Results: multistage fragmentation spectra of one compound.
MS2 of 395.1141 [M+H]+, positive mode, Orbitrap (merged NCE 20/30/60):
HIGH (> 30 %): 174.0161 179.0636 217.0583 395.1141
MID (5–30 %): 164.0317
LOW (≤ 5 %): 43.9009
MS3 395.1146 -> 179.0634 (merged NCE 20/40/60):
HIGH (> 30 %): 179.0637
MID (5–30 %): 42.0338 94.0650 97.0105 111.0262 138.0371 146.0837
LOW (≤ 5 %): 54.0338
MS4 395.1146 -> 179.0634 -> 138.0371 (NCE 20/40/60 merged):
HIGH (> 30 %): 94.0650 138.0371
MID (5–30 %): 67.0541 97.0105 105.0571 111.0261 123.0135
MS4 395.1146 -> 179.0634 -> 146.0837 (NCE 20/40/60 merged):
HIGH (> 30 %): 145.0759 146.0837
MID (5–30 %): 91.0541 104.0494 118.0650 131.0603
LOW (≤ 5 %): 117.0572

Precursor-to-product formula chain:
C18H18F3N4OS+ -(C9H7F3N2O)-> C9H11N2S+ -(C2H3N)-> C7H8NS+
C18H18F3N4OS+ -(C9H7F3N2O)-> C9H11N2S+ -(HS)-> C9H10N2+
FORMULA: C18H17F3N4OS
SMILES: c1(C(=O)NCCn2nc(C)c(-c3ccsc3)c2C)ccc(C(F)(F)F)nc1
